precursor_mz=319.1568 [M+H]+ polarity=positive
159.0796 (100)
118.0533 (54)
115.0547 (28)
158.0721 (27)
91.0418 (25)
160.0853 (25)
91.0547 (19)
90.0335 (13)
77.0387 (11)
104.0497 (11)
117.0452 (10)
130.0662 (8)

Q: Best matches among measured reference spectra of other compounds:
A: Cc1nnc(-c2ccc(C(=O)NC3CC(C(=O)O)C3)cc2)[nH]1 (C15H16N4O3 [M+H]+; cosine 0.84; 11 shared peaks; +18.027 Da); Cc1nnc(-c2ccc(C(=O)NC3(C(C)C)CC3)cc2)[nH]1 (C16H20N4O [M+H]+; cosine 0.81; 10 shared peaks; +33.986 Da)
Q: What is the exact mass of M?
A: 318.1481
Q: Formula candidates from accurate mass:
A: C14H24FN2O3P (-4.2 ppm), C19H18N4O (+4.6 ppm), C13H23FN4O2S (-9.6 ppm); 38 CHNOPSFCl formulas within 10 ppm
Q: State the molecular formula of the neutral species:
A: C19H18N4O
Q: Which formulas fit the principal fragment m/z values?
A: 158.0721 C9H8N3+, 130.0662 C9H8N+, 115.0547 C9H7+, 104.0497 C7H6N+, 91.0547 C7H7+, 91.0418 C6H5N+, 90.0335 C6H4N+, 77.0387 C6H5+
Q: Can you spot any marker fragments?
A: 77.0387 = phenyl
Q: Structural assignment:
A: Cc1nnc(-c2ccc(C(=O)NC3(c4ccccc4)CC3)cc2)[nH]1
Q: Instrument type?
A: Bruker timsTOF Pro 2
Q: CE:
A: 60 eV
Q: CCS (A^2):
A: 191.2
